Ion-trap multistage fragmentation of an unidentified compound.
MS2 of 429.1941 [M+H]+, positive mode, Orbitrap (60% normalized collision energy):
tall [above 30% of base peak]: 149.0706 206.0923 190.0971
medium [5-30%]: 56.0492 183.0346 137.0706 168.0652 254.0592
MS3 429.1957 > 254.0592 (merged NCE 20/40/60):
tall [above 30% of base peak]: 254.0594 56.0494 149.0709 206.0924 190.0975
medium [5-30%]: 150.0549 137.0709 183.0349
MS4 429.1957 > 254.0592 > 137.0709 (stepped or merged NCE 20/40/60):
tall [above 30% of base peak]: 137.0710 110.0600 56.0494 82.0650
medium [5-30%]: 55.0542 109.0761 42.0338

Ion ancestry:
C22H29N4O3S+ -(C12H17N)-> C10H12N3O3S+
{"formula": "C22H28N4O3S", "smiles": "Cc1nnc(-c2c(S(=O)(=O)N3CCC(Cc4ccccc4)CC3)c(C)n(C)c2C)o1"}
